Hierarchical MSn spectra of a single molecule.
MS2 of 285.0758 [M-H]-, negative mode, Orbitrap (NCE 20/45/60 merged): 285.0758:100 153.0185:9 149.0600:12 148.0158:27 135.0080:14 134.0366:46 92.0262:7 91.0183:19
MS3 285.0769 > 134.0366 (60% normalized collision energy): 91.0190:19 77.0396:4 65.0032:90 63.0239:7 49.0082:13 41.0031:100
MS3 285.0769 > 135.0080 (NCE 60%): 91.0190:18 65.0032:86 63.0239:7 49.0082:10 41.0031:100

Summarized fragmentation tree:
C16H13O5- -(C8H7O3)-> C8H6O2-
C16H13O5- -(C9H10O2)-> C7H3O3-
{"formula": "C16H14O5", "smiles": "COc1cc(C=CC(=O)c2ccc(O)cc2O)ccc1O", "name": "Homobutein"}
